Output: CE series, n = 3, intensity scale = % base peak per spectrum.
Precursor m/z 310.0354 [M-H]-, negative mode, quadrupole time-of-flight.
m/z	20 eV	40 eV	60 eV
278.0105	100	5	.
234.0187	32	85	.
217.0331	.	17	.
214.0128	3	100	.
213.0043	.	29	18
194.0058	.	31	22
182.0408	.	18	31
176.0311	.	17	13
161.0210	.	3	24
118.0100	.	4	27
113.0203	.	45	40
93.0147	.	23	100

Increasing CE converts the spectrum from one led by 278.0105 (C13H6F2NO2S-) to one led by 93.0147 (C6H2F-).
1. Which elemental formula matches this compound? C14H11F2NO3S
2. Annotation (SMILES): COC(=O)C(NC(=O)c1ccsc1)c1cc(F)ccc1F
